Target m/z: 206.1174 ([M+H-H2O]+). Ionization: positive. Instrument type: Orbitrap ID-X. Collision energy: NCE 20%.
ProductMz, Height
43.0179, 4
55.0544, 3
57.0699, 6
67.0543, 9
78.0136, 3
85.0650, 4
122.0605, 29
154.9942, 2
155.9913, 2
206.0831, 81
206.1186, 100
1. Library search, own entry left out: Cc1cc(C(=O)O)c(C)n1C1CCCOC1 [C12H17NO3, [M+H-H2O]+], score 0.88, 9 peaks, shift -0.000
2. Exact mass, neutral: 223.1208
3. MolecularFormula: C12H17NO3
4. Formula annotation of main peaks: 122.0605 C7H8NO+; 85.0650 C5H9O+; 67.0543 C5H7+; 57.0699 C4H9+; 55.0544 C4H7+; 43.0179 C2H3O+
5. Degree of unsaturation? 5
